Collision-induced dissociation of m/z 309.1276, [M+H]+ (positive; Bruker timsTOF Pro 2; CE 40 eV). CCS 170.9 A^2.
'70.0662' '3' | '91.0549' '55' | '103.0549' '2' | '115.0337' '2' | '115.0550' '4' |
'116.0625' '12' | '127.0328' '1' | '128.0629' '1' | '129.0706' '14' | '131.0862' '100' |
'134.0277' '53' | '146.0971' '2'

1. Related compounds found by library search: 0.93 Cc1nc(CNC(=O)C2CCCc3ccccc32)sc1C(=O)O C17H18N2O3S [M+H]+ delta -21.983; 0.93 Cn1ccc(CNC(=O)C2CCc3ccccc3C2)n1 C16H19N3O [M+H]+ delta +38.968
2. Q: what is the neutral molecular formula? C15H20N2O3S
3. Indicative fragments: 91.0549 = benzyl/tropylium
4. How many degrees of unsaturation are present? 7
5. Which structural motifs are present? amide, sulfonamide, benzene ring
6. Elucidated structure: CCC1c2ccccc2CN1C(=O)CN1CCCS1(=O)=O
7. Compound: 2-[2-(1-ethyl-2,3-dihydro-1H-isoindol-2-yl)-2-oxoethyl]-1lambda6,2-thiazolidine-1,1-dione
